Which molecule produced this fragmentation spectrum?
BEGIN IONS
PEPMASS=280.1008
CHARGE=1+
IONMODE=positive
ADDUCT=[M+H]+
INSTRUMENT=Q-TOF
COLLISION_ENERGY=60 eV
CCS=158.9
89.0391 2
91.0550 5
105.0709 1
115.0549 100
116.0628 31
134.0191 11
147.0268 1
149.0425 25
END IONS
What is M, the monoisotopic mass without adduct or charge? 279.0929. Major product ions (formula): 149.0425 C9H9S+; 134.0191 C8H6S+; 116.0628 C9H8+; 115.0549 C9H7+; 91.0550 C7H7+. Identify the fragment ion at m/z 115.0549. C9H7+. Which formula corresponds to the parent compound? C14H17NO3S. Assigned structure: CC(CNC(=O)C1SCCc2ccccc21)C(=O)O.
